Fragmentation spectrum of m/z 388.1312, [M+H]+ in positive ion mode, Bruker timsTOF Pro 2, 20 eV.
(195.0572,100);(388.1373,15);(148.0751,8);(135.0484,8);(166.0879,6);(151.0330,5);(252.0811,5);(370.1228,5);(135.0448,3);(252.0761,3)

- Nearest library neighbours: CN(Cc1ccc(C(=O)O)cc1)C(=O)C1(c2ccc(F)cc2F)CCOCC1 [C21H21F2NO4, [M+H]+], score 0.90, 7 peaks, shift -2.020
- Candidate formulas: C21H22ClNO4 (+0.5 ppm), C12H15F6N7O (-0.8 ppm), C14H22ClN7O2S (-1.3 ppm), C22H17N3O4 (+5.2 ppm), C20H19F2N3OS (+5.8 ppm); 129 CHNOPSFCl formulas within 10 ppm
- Molecular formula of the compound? C21H22ClNO4
- The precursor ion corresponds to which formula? C21H23ClNO4+
- Peak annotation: 370.1228 C21H21ClNO3+, 195.0572 C11H12ClO+, 166.0879 C9H12NO2+, 151.0330 C9H8Cl+, 148.0751 C9H10NO+
- Which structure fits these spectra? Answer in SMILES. c1cc(C(=O)O)ccc1CN(C)C(=O)C1(c2cccc(Cl)c2)CCOCC1
